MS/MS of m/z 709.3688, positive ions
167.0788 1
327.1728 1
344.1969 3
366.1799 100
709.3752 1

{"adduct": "[2M+Na]+", "neutral_mass": "343.1896", "formula": "C19H25N3O3", "smiles": "CC(C)(C)c1ccc2[nH]c(C(=O)N3CCOCC3CC(N)=O)cc2c1", "instrument": "Bruker timsTOF Pro 2", "collision_energy": "20/40/60 eV combined", "ccs": "269.6"}
